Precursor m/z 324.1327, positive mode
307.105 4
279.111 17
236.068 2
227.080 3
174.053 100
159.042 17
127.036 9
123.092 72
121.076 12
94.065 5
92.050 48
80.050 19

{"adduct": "[M+H]+", "candidate_formulas": "C11H22FN5OS2 (+1.4 ppm), C16H16F3N3O (+2.7 ppm), C10H19ClFN7O2 (-5.7 ppm); 43 CHNOPSFCl formulas within 10 ppm", "formula": "C16H16F3N3O", "neutral_losses": "CH3NO (formamide (or NH3 + CO)) to 279.111", "rdbe": "9", "groups": "amide; primary amine; benzene ring; pyridine; trifluoromethyl", "smiles": "CN(Cc1ccccn1)C(=O)C(N)c1cccc(C(F)(F)F)c1", "instrument": "Bruker timsTOF Pro 2", "collision_energy": "40 eV"}
